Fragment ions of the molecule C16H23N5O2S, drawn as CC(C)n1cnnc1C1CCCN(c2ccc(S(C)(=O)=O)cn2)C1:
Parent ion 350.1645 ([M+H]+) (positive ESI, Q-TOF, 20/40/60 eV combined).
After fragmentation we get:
350.1648 [100]
136.0872 [55]
308.1179 [37]
121.0702 [10]
239.0853 [8]
185.0383 [8]
160.0998 [7]
229.1322 [7]
120.0620 [6]
108.0579 [5]
107.0591 [4]
134.0763 [4]
92.0500 [4]
133.0764 [4]
124.0860 [4]
199.0541 [4]
